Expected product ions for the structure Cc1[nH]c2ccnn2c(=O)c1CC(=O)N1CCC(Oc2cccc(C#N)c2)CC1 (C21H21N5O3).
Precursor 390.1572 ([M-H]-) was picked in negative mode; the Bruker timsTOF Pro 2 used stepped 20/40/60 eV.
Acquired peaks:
mz	rel_int	Ion
390.1577	1.00	C21H20N5O3-
271.1201	0.08	C14H15N4O2-
188.0465	0.49	C9H6N3O2-
160.0516	0.27	C8H6N3O-
132.0478	0.06
118.0295	0.37	C7H4NO-
CCS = 192.1
